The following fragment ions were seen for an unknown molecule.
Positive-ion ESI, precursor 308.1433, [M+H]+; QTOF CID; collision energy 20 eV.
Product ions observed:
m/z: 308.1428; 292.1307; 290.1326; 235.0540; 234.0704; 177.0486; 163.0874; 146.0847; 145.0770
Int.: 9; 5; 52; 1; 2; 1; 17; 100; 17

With [M+H]+ as the ion type, we get M = 308.1433 - 1.0073 = 307.1360.
Of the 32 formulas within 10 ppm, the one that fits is C15H21N3O2S (+1.9 ppm, RDBE 7).
Peak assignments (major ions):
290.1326 C15H20N3OS+, loss of water (H2O)
146.0847 C9H10N2+, loss of C6H12NO2S
145.0770 C9H9N2+, loss of C6H13NO2S
Explained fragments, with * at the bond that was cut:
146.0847 *Cc1cn2c(C)cccc2n1
145.0770 *Cc1cn2c(C)cccc2n1
Assigned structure Cc1cccc2nc(CS(=O)CC(=O)NC(C)(C)C)cn12; molecular formula C15H21N3O2S.
